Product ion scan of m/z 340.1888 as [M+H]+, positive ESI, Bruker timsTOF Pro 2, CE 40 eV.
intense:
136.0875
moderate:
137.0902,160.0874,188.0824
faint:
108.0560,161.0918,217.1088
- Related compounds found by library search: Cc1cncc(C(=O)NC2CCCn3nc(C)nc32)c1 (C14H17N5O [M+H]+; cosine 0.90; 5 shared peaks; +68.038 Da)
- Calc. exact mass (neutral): 339.1808
- Formula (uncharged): C17H21N7O
- Can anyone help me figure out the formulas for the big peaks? 188.0824 C10H10N3O+; 160.0874 C9H10N3+; 136.0875 C7H10N3+
- Annotated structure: Cc1cc(C(=O)NCCc2nnc3n2CCC3)c2c(C)nn(C)c2n1
